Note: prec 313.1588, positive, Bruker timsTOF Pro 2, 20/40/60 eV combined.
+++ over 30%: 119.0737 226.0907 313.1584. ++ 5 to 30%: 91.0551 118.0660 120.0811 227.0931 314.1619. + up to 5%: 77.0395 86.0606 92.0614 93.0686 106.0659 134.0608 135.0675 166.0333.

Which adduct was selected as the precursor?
[M+H]+
Mass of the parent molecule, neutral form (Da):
312.1508
Composition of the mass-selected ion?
C15H25N2O3S+
Assign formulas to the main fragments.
226.0907 C11H16NO2S+, 119.0737 C8H9N+, 91.0551 C7H7+
Mass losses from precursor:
C4H9NO (morpholine) to 226.0907
Neutral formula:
C15H24N2O3S
Q: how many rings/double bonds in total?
5
Functional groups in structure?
tertiary amine; aniline nitrogen; sulfonamide; benzene ring; morpholine
Which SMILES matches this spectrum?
CCCS(=O)(=O)Nc1cc(CN2CCOCC2)ccc1C
